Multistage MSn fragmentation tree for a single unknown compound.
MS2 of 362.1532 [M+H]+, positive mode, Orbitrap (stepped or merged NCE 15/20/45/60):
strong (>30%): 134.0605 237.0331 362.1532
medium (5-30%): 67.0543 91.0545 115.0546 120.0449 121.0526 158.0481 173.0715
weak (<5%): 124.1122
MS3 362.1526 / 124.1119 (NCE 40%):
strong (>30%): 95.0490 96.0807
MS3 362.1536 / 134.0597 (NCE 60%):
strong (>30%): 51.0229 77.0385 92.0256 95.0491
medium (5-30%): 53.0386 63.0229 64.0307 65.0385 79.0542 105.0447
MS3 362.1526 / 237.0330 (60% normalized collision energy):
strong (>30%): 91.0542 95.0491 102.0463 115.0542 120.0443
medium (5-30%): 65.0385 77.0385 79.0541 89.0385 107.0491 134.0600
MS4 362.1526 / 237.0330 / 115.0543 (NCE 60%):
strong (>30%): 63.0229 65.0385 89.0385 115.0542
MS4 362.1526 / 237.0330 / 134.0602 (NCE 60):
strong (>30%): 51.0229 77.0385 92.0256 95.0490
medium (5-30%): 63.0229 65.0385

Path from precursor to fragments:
C18H24N3O3S+, minus C10H10N2O3S gives C8H14N+
C18H24N3O3S+, minus C8H15N gives C10H9N2O3S+
formula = C18H23N3O3S
smiles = COc1ccccc1-n1cc(S(=O)(=O)N2CC3(CCCCC3)C2)cn1
